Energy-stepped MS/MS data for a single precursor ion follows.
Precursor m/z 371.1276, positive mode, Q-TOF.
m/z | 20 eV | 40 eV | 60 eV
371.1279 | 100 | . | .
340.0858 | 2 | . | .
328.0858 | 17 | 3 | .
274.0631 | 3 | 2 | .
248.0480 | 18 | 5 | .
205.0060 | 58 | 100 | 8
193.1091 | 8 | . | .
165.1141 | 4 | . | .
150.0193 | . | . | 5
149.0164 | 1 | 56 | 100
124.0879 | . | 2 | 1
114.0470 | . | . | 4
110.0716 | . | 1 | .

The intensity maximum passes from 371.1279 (C19H20ClN4O2+) at low energy to 149.0164 (C9H6Cl+) at high energy.
What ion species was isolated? [M+H]+
What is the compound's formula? C19H19ClN4O2
Annotation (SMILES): Cn1cc(N2CCN(C(=O)c3ccc(-c4ccccc4Cl)o3)CC2)cn1
